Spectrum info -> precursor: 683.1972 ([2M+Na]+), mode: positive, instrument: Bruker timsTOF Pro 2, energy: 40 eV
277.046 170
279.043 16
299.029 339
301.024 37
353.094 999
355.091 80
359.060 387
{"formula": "C17H18N2O3S"}
